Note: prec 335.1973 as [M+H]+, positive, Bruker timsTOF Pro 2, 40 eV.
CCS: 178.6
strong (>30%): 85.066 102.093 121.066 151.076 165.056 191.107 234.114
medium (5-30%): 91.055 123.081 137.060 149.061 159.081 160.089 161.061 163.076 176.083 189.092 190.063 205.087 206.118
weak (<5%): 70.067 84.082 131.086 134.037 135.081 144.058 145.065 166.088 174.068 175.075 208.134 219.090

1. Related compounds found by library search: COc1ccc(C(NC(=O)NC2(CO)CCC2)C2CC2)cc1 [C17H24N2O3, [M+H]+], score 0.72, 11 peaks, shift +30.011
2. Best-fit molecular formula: C18H26N2O4
3. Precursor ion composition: C18H27N2O4+
4. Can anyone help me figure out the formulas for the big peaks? 191.107 C12H15O2+; 151.076 C9H11O2+; 121.066 C8H9O+
5. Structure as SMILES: COc1ccc(OC)c(C2CCCN2C(=O)NCC2CCCO2)c1
